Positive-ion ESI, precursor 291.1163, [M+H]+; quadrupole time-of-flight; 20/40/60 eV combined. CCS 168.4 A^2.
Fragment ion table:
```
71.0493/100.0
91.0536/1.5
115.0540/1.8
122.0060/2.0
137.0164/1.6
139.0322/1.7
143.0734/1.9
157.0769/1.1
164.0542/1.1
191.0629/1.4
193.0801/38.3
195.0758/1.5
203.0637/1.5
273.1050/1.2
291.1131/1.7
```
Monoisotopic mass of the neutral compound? 290.1089
Identify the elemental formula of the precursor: C15H19N2O2S+
Which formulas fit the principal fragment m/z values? 193.0801 C10H13N2S+; 71.0493 C4H7O+
How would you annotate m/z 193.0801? C10H13N2S+
Determine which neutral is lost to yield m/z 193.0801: C5H6O2
Which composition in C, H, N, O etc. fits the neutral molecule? C15H18N2O2S
Calculate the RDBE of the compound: 8
Which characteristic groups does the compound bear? amide, nitrile, thiophene
Which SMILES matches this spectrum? N#Cc1c(NC(=O)C2CCCO2)sc2c1CCCCC2
